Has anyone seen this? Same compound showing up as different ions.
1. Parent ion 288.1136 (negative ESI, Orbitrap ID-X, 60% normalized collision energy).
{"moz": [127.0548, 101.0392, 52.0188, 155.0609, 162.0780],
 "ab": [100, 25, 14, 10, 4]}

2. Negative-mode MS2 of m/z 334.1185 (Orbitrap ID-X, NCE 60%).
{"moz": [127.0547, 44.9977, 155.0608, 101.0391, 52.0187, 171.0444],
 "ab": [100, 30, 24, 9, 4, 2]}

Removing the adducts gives 289.1209 from 288.1136 as [M-H]-; 289.1203 from 334.1185 as [M+HCOO]-.
1. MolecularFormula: C18H15N3O
2. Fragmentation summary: from the [M+HCOO]- precursor, 155.0608 C10H7N2-
3. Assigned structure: O=C(NCc1ccccc1)c1cnnc(-c2ccccc2)c1
